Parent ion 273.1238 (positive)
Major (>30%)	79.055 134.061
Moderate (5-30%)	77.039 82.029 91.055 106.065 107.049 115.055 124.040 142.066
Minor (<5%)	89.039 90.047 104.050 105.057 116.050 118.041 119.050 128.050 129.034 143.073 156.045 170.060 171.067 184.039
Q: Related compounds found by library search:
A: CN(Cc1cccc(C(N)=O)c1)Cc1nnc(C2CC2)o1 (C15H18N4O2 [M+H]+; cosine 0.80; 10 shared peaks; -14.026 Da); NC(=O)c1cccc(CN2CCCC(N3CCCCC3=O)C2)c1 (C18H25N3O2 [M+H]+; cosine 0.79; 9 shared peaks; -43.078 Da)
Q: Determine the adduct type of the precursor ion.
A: [M+H-CH3OH]+
Q: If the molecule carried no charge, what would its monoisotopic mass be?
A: 304.1423
Q: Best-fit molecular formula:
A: C16H20N2O4
Q: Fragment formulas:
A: 134.061 C8H8NO+, 124.040 C6H6NO2+, 115.055 C9H7+, 106.065 C7H8N+, 91.055 C7H7+, 82.029 C4H4NO+, 79.055 C6H7+, 77.039 C6H5+
Q: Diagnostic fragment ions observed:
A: 91.055 = benzyl/tropylium; 77.039 = phenyl
Q: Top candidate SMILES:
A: COC(OC)c1ccc(CNC(=O)c2nc(C)oc2C)cc1
Q: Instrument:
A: Bruker timsTOF Pro 2
Q: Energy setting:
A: 60 eV
Q: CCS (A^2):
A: 170.1
